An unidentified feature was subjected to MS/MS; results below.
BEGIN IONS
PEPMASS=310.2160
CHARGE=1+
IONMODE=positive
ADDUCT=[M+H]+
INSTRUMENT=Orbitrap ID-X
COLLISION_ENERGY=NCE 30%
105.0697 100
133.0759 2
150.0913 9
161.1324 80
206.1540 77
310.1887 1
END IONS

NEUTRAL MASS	309.2093
PRECURSOR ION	C21H28NO+
FRAGMENTS	206.1540 C13H20NO+, 161.1324 C12H17+, 105.0697 C8H9+
FORMULA	C21H27NO
RDBE	9
GROUPS	amide; benzene ring
SMILES	CC(C)Cc1ccc(C(C)C(=O)NC(C)c2ccccc2)cc1
